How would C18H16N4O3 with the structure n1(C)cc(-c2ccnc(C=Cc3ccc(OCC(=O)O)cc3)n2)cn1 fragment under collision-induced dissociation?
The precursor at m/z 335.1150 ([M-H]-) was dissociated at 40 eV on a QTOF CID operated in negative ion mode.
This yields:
277.109	100	C16H13N4O-
235.074	22
261.078	17	C15H9N4O-
234.067	17
144.045	7
250.100	4
248.083	3	C15H10N3O-
CCS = 223.9
